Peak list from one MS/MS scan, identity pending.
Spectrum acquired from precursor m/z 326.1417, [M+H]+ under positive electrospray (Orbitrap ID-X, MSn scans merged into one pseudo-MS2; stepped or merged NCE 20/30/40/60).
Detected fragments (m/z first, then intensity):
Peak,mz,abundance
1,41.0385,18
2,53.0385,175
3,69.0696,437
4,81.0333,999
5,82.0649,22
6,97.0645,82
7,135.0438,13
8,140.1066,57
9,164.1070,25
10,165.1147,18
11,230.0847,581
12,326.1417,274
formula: C16H23NO4S
smiles: O=C(C1CCCC1)N1CCC(S(=O)(=O)Cc2ccco2)CC1
